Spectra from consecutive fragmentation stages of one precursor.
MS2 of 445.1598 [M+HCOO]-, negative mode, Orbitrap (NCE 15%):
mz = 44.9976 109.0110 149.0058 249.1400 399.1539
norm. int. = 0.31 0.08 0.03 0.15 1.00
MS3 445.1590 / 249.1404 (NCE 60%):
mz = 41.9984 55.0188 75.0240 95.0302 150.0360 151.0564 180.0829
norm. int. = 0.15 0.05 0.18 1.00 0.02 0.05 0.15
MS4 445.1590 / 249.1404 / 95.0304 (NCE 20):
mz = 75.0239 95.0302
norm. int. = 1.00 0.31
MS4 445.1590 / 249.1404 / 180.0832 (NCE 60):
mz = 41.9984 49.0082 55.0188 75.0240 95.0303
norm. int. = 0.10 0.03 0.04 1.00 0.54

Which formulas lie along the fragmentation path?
C23H26FN2O4S-, minus C9H8O3S gives C14H18FN2O-, minus C8H14N2O gives C6H4F-
C23H26FN2O4S-, minus C9H8O3S gives C14H18FN2O-, minus C4H7N gives C10H11FNO-
Q: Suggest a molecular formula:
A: C22H25FN2O2S
Q: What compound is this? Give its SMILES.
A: CC1(C(=O)NCc2cccc(F)c2)CCCN(C(=O)CSc2ccccc2)C1
Q: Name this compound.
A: N-[(3-FLUOROPHENYL)METHYL]-3-METHYL-1-[2-(PHENYLSULFANYL)ACETYL]PIPERIDINE-3-CARBOXAMIDE
